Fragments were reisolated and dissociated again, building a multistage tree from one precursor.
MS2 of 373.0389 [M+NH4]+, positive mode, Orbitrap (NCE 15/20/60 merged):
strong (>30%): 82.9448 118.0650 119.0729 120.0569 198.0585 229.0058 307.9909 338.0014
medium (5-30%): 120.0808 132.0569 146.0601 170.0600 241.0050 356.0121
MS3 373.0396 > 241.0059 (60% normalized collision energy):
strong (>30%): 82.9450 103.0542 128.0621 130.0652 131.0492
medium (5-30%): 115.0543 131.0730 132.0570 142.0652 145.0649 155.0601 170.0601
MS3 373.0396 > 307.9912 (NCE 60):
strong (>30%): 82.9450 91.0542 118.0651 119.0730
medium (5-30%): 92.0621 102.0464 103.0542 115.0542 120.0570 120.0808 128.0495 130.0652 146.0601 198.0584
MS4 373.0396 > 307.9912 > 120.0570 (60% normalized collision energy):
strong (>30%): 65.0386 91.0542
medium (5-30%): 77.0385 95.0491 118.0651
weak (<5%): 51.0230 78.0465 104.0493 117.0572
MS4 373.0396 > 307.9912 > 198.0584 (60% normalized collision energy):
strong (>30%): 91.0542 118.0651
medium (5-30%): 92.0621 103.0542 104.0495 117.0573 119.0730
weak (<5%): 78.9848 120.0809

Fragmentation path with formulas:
C12H19Cl2N2O5S+ -(CH7NO2)-> C11H12Cl2NO3S+ -(C2Cl2O)-> C9H12NO2S+
What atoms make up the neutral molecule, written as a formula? C12H15Cl2NO5S
Compound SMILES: c1cc(C(O)C(CO)NC(=O)C(Cl)Cl)ccc1S(C)(=O)=O
Exam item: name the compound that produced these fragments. thiamphenicol
